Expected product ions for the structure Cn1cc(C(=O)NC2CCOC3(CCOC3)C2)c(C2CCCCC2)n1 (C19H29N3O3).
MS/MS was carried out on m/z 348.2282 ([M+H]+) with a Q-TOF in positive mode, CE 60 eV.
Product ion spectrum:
[
* 82.029 (27)
* 83.060 (27)
* 91.055 (16)
* 95.061 (30)
* 109.040 (82)
* 117.058 (15)
* 123.056 (100)
* 132.077 (31)
* 133.076 (17)
* 145.076 (17)
* 158.084 (15)
* 173.108 (64)
]
